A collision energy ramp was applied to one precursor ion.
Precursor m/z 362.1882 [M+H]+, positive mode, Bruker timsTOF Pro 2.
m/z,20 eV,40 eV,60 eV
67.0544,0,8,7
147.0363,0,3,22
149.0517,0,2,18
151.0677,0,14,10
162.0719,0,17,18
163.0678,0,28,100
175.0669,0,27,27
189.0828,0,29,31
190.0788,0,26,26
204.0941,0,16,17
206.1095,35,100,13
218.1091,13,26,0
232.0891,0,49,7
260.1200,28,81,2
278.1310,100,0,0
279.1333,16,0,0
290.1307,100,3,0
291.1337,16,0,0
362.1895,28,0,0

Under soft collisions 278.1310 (C14H17FN3O2+) leads; under hard collisions 163.0678 (C9H8FN2+) leads.
Question: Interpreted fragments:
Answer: 290.1307 C15H17FN3O2+, 278.1310 C14H17FN3O2+, 260.1200 C14H15FN3O+, 232.0891 C12H11FN3O+, 218.1091 C12H13FN3+, 206.1095 C11H13FN3+, 204.0941 C11H11FN3+, 190.0788 C10H9FN3+
Question: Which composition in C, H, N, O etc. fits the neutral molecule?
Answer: C19H24FN3O3
Question: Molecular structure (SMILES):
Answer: O1CCC(OCCC(=O)N2CCN(c3cccc(F)c3C#N)CC2)CC1
